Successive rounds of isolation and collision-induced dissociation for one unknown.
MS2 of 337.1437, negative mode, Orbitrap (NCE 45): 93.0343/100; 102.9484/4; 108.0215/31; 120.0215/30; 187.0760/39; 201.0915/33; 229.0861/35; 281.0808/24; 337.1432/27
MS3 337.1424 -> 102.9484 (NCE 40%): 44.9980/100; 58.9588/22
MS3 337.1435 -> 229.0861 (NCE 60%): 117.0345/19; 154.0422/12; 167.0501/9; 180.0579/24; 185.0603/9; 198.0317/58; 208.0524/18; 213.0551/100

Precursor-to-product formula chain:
C21H21O4- -(C7H8O)-> C14H13O3-
Adduct: [M-H]-
Formula: C21H22O4
Smiles: C=CC(C)(C)c1cc(C=CC(=O)c2ccc(OC)cc2)c(O)cc1O
